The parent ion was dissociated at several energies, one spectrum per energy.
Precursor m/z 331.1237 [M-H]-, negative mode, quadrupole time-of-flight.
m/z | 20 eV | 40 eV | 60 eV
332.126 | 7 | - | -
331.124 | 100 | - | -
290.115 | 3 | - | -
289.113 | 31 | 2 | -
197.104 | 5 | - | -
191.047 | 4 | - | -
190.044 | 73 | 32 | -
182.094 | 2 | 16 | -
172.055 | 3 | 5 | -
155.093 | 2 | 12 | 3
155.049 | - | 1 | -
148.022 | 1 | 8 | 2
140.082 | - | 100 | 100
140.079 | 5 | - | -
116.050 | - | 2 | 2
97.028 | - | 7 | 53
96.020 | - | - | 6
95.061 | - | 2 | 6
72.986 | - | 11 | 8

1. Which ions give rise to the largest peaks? 289.113 C14H17N4OS-; 190.044 C9H8N3S-
2. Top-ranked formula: C16H20N4O2S
3. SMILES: CC(=O)NC(C(=O)Nc1nnc(Cc2ccccc2)s1)C(C)C
